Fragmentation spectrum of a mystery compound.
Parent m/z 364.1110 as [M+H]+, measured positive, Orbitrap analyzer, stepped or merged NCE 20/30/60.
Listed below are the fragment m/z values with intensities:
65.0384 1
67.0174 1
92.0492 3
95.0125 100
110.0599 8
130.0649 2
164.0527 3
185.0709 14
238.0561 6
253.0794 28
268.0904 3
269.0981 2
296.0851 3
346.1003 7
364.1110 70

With [M+H]+ as the ion type, we get M = 364.1110 - 1.0073 = 363.1037.
Formula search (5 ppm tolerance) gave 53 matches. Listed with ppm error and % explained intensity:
C10H15F2N9O2S -0.1 ppm, 100%
C12H13N9O5 -0.7 ppm, 100%
C20H17N3O2S -1.2 ppm, 100%
Fragment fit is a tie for C20H17N3O2S and C12H13N9O5. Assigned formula C20H17N3O2S (-1.2 ppm, RDBE 14).
Peak-by-peak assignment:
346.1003 C20H16N3OS+, loss of water (H2O)
253.0794 C15H13N2S+, loss of C5H5NO2
238.0561 C14H10N2S+, loss of C6H8NO2
185.0709 C11H9N2O+, loss of C9H9NOS
95.0125 C5H3O2+, loss of C15H15N3S
These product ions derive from CCc1ccc2nc(N(Cc3ccccn3)C(=O)c3ccco3)sc2c1, molecular formula C20H17N3O2S.
